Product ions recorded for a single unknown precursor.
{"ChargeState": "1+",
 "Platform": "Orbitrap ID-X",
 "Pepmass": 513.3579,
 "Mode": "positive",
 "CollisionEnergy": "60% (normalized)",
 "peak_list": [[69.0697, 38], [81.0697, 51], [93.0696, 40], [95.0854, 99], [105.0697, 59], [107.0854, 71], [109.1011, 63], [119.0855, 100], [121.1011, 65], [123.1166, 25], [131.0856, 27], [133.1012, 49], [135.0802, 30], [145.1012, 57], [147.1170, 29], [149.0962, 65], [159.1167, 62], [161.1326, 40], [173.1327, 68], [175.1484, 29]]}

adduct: [M+H]+
formula: C32H48O5
name: AKBA
smiles: C12(C)CCC(OC(C)=O)C(C)(C(=O)O)C1CCC1(C)C2C(=O)C=C2C3C(C)C(C)CCC3(C)CCC21C
reported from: Boswellia sacra, Boswellia serrata and others
